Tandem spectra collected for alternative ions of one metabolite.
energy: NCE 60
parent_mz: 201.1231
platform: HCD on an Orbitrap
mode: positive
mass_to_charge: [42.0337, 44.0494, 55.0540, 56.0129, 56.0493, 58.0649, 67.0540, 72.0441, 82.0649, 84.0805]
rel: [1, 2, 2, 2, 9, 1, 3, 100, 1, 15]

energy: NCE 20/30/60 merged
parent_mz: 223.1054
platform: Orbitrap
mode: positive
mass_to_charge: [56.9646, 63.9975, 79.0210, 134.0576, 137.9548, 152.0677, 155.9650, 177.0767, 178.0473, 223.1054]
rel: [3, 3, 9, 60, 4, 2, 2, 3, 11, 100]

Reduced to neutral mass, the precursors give 200.1158 from 201.1231 as [M+H]+; 200.1162 from 223.1054 as [M+Na]+.
- Candidate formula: C9H16N2O3
- Key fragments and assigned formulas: from the [M+H]+ precursor, 84.0805 C5H10N+; 72.0441 C3H6NO+; 67.0540 C5H7+; 56.0493 C3H6N+
- What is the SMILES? CN(C)C(=O)N1CCCC(C(=O)O)C1
- Known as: 1-(dimethylcarbamoyl)piperidine-3-carboxylic acid
